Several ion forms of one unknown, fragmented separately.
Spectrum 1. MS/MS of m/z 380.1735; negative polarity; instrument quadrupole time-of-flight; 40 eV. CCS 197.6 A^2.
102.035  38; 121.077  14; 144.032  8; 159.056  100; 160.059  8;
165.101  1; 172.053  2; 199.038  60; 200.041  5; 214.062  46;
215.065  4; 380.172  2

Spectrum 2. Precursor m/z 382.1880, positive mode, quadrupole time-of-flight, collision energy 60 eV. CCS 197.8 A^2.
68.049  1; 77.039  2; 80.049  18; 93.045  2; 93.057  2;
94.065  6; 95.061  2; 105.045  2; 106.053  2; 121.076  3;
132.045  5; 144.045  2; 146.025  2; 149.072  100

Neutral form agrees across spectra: 381.1808 from 380.1735 as [M-H]-; 381.1807 from 382.1880 as [M+H]+.
Formula: C20H23N5O3
Fragments: from the [M+H]+ precursor, 149.072 C8H9N2O+; 132.045 C8H6NO+; 121.076 C7H9N2+
Smiles: c1(=O)c2ccccc2nc(CNC(=O)c2c3c(nn2C)C(C)OC(C)C3)n1C
